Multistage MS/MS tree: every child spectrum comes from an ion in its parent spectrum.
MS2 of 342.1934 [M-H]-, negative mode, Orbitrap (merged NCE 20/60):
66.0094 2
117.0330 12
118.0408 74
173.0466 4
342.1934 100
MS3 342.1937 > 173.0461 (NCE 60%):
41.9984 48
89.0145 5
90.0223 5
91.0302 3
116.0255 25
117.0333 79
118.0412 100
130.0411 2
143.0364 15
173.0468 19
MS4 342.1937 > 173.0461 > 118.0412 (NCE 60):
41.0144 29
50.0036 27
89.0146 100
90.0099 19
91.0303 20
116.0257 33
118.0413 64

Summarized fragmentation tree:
C18H24N5O2- -(C10H19NO)-> C8H5N4O- -(C2HNO)-> C6H4N3-
1. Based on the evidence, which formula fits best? C18H25N5O2
2. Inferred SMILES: O=C(NCC1(N2CCCCC2)CCOCC1)c1ccc2[nH]cnc2n1
3. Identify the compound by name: N-{[4-(piperidin-1-yl)oxan-4-yl]methyl}-3H-imidazo[4,5-b]pyridine-5-carboxamide
